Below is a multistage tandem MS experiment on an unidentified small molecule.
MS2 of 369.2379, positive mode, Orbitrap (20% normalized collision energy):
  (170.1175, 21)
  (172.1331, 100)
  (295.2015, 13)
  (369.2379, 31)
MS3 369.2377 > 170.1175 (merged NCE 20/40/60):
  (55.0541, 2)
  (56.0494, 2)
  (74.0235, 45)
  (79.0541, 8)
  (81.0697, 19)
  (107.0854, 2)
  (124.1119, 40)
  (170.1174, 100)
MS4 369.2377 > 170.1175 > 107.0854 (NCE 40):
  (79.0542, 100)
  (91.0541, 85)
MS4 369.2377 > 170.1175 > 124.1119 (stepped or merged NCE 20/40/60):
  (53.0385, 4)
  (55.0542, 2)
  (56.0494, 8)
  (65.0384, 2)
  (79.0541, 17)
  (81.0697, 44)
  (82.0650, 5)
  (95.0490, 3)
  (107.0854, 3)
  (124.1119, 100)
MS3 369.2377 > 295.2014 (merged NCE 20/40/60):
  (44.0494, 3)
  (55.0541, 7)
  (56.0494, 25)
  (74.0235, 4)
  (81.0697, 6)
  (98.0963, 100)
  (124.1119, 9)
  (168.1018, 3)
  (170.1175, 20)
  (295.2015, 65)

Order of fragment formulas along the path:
C19H33N2O5+ -(C10H17NO3)-> C9H16NO2+ -(CH5NO2)-> C8H11+
C19H33N2O5+ -(C10H17NO3)-> C9H16NO2+ -(CH2O2)-> C8H14N+
C19H33N2O5+ -(C3H6O2)-> C16H27N2O3+
{"adduct": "[M+H]+", "formula": "C19H32N2O5", "class": "Amino acids, peptides, and analogues", "smiles": "CCCC(NC(C)C(=O)N1C(C(=O)O)CC2CCCCC21)C(=O)OCC", "name": "Perindopril"}
